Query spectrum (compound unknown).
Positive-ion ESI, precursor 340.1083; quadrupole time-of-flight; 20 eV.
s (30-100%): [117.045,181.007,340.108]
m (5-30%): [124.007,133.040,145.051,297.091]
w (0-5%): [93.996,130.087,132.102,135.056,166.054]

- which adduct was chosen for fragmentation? [M+H]+
- Top-ranked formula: C13H17N5O4S
- SMILES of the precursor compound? CCCN(CC(=O)OC)S(=O)(=O)c1ccc(-n2cnnn2)cc1
